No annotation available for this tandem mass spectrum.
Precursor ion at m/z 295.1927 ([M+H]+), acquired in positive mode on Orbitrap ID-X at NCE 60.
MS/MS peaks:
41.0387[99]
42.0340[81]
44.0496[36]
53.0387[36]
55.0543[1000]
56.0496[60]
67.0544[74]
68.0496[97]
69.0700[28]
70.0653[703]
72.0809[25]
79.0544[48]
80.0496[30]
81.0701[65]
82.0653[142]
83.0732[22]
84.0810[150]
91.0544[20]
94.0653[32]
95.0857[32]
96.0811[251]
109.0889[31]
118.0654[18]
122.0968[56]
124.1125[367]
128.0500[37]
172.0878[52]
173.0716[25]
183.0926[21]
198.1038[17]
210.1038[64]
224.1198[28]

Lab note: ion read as [M+H]+, so M = 295.1927 - 1.0073 = 294.1854 Da.
Within 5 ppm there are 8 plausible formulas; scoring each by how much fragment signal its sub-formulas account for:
C17H27ClN2 -2.9 ppm, 93%
C18H22N4 +3.3 ppm, 99%
C8H20F2N10 +4.7 ppm, 98%
Fragment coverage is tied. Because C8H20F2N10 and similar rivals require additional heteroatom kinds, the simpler C18H22N4 is chosen (+3.3 ppm; RDBE 10).
Which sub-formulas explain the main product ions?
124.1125 C8H14N+, loss of C10H9N3
96.0811 C6H10N+, loss of C12H13N3
84.0810 C5H10N+, loss of C13H13N3; tetrahydropyridinium (piperidine type)
70.0653 C4H8N+, loss of C14H15N3
55.0543 C4H7+, loss of C14H16N4
Putative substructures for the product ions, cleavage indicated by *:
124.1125 *C1CCN(C2CC2)CC1
The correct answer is N-(1-cyclopropylpiperidin-4-yl)-5-phenylpyrazin-2-amine, C18H22N4, SMILES c1ccc(-c2cnc(NC3CCN(C4CC4)CC3)cn2)cc1.
